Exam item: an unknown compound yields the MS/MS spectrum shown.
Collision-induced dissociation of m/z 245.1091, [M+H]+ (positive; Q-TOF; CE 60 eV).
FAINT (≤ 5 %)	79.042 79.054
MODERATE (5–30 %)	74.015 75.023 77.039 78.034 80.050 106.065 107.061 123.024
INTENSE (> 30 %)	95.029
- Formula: C14H13FN2O
- Deduced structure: CC(NC(=O)c1ccc(F)cc1)c1cccnc1
- Putative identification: 4-fluoro-N-[1-(pyridin-3-yl)ethyl]benzamide
